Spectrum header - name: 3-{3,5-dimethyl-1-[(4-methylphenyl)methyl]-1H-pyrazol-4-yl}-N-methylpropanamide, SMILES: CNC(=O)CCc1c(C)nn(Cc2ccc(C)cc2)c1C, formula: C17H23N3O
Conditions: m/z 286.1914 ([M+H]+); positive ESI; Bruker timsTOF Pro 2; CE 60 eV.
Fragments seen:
77.039 40
79.055 35
103.055 32
105.070 100
109.076 3
Collision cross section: 171.0
